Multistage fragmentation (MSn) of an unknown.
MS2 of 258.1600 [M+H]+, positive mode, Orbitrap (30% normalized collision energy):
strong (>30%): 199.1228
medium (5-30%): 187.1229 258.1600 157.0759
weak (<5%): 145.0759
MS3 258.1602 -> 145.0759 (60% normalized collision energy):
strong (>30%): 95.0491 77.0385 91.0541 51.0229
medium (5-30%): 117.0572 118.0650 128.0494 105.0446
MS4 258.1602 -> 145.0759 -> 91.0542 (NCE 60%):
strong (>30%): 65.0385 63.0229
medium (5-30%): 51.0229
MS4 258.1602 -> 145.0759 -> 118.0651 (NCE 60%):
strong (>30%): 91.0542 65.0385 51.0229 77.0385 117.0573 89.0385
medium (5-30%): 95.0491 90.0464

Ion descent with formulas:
C15H20N3O+ -(C6H11NO)-> C9H9N2+ -(C2H2N2)-> C7H7+
C15H20N3O+ -(C6H11NO)-> C9H9N2+ -(CHN)-> C8H8N+
formula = C15H19N3O
smiles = CC(=O)NCc1cn(-c2ccccc2)nc1C(C)C
